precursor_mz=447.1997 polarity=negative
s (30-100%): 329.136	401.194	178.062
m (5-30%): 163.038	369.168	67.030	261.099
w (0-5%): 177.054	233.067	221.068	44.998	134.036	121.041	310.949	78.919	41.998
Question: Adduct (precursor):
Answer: [M+HCOO]-
Question: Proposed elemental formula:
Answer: C19H26N6O4
Question: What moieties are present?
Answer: amide; methoxy; imidazole; pyrimidine
Question: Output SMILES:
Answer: COCCCn1c(C(=O)NCCCn2ccnc2)cc2c(=O)n(C)c(=O)n(C)c21
Question: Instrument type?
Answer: Orbitrap ID-X, MSn scans merged into one pseudo-MS2
Question: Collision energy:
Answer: NCE 15/20/40/60 merged
